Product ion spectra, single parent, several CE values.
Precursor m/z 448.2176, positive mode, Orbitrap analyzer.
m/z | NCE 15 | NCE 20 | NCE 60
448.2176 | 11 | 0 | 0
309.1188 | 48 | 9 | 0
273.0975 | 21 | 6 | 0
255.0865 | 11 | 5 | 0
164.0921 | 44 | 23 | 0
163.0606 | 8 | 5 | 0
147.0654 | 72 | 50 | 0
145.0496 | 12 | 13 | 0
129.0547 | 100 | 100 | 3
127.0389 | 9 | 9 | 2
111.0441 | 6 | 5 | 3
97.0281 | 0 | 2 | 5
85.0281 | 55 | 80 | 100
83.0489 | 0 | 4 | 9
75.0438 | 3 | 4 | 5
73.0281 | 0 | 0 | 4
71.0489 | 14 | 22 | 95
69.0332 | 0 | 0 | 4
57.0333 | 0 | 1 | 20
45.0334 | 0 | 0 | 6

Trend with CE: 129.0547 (C6H9O3+) dominant early, 85.0281 (C4H5O2+) dominant late.
What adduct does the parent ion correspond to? [M+NH4]+
Write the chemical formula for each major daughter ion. 309.1188 C12H21O9+, 273.0975 C12H17O7+, 255.0865 C12H15O6+, 147.0654 C6H11O4+, 145.0496 C6H9O4+, 129.0547 C6H9O3+, 85.0281 C4H5O2+, 71.0489 C4H7O+
Top-ranked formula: C20H30O10
Chemical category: Organic oxygen compounds > Organooxygen compounds > Carbohydrates and carbohydrate conjugates
Canonical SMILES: OC1C(O)C(COC2OC(C)C(O)C(O)C2O)OC(OCCc2ccccc2)C1O
Name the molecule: 2-Phenylethyl D-rutinoside
Name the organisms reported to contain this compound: Atractylodes lancea, Atractylodes japonica
